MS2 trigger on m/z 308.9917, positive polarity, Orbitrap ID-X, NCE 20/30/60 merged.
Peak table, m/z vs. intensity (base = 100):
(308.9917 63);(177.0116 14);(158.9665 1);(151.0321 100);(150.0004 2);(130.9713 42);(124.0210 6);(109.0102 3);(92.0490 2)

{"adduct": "[M+H]+", "formula": "C13H9ClN2OS2", "groups": "amide, benzene ring, thiophene, thiazole, aryl chloride", "smiles": "O=C(Cc1ccc(Cl)s1)Nc1nc2ccccc2s1"}
